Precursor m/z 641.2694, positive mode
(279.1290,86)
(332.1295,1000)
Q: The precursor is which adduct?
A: [2M+Na]+
Q: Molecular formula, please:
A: C16H23NO3S
Q: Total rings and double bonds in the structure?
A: 6
Q: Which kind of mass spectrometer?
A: Bruker timsTOF Pro 2
Q: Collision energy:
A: 60 eV
Q: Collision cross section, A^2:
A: 243.1
